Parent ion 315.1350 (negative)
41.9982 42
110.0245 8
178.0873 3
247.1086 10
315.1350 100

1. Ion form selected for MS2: [M-H]-
2. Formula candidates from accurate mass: C17H20N2O4 (-0.1 ppm), C14H24ClF3O2 (+1.8 ppm), C13H24F3O3P (+2.4 ppm), C11H26Cl2N4O2 (-3.2 ppm), C13H27F2O2PS (-4.6 ppm); 21 CHNOPSFCl formulas within 5 ppm
3. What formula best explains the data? C17H20N2O4
4. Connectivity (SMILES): CCCOc1cccc(C(=O)NCCNC(=O)c2ccco2)c1
5. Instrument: Orbitrap ID-X
6. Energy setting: NCE 20%
